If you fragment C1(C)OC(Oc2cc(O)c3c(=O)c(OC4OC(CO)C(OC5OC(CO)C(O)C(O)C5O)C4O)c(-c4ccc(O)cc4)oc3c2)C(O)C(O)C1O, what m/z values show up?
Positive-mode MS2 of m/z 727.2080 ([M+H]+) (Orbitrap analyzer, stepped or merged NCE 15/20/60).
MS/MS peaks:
ABUNDANT (above 30% of base peak): 433.113 [C21H21O10+]	287.055 [C15H11O6+] | LESS ABUNDANT (5-30%): 85.028 [C4H5O2+] | LOW ABUNDANCE (below 5%): 153.018 [C7H5O4+]	145.049 [C6H9O4+]	133.049 [C5H9O4+]	97.028 [C5H5O2+]	69.033 [C4H5O+]
